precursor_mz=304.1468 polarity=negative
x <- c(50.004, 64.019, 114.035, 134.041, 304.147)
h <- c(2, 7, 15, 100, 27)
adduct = [M-H]-
formula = C16H20FN3O2
precursor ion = C16H19FN3O2-
fragments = 134.041 C8H5FN-; 114.035 C8H4N-; 64.019 C4H2N-
groups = amide, tertiary amine, benzene ring, indole, morpholine, aryl fluoride
smiles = O=C(NCCCN1CCOCC1)c1cc2cc(F)ccc2[nH]1
name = 5-fluoro-N-(3-morpholin-4-ylpropyl)-1H-indole-2-carboxamide
instrument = Orbitrap ID-X, MSn scans merged into one pseudo-MS2
collision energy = stepped or merged NCE 20/40/45/60
